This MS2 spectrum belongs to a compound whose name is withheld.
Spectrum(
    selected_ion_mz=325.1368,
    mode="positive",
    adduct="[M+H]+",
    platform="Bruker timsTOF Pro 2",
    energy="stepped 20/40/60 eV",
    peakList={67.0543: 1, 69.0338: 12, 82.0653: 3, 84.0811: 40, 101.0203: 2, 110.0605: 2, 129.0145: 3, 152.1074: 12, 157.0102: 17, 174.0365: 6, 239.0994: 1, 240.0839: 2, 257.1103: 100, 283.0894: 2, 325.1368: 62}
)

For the [M+H]+ case the neutral comes to 325.1368 - 1.0073 = 324.1295 Da.
We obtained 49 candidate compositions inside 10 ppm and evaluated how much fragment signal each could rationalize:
C11H16N8O4 +0.2 ppm, 100%
C11H24N4O3S2 +1.7 ppm, 100%
C16H18F2N2O3 +3.0 ppm, 100%
C10H20N4O8 +4.3 ppm, 100%
While C16H18F2N2O3 and C11H16N8O4 explain an equal share of the peaks, the assignment goes to C16H18F2N2O3 (+3.0 ppm, RDBE 8).
Main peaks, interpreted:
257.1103 C12H15F2N2O2+, loss of C4H4O
174.0365 C7H6F2NO2+, loss of C9H13NO
157.0102 C7H3F2O2+, loss of C9H16N2O
152.1074 C9H14NO+, loss of C7H5F2NO2
84.0811 C5H10N+, loss of C11H9F2NO3; tetrahydropyridinium (piperidine type)
69.0338 C4H5O+, loss of C12H14F2N2O2
For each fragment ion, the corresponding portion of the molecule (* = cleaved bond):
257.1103 *N1CCC(NC(=O)c2c(F)ccc(O)c2F)CC1
174.0365 *NC(=O)c1c(F)ccc(O)c1F
157.0102 *C(=O)c1c(F)ccc(O)c1F
152.1074 *C1CCN(C(=O)C2CC2)CC1
Structure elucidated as O=C(NC1CCN(C(=O)C2CC2)CC1)c1c(F)ccc(O)c1F; its formula is C16H18F2N2O3.
